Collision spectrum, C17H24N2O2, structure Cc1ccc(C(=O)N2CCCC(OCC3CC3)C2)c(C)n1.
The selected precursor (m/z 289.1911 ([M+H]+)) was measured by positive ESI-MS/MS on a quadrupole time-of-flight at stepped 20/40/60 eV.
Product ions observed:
       MZ       int     label
=============================
   77.039        72     C6H5+
   79.055        72     C6H7+
   84.081        25   C5H10N+
  106.066       416    C7H8N+
  108.081        28   C7H10N+
  134.061       413   C8H8NO+
  136.076       116  C8H10NO+
  289.192       999 C17H25N2O2+
CCS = 172.2
